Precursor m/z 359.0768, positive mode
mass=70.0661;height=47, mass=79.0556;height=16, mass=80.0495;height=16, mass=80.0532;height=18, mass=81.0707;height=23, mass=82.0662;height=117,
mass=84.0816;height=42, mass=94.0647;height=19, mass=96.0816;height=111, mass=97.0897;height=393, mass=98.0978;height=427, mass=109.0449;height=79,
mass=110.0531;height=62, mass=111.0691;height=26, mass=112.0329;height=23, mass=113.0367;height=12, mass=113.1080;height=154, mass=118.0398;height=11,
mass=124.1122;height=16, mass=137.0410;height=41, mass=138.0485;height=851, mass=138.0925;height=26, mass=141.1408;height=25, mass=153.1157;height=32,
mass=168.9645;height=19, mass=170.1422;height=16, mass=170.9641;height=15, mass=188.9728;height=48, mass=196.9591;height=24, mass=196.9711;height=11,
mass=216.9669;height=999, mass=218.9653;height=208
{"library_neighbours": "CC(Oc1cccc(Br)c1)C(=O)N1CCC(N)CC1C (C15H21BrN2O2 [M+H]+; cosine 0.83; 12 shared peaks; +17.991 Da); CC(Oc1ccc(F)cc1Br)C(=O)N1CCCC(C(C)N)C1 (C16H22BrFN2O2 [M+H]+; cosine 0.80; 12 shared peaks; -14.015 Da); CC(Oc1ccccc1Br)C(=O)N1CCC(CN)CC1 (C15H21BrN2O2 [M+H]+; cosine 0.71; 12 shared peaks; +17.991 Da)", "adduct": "[M+H]+", "neutral_mass": "358.0692", "formula": "C15H20BrFN2O2", "fragments": "216.9669 C8H7BrFO+; 138.0485 C8H7FO+; 98.0978 C6H12N+", "smiles": "CC(Oc1ccc(F)cc1Br)C(=O)N1CCC(N)CC1C", "name": "1-(4-amino-2-methylpiperidin-1-yl)-2-(2-bromo-4-fluorophenoxy)propan-1-one", "instrument": "Bruker timsTOF Pro 2", "collision_energy": "40 eV", "ccs": "171.2"}
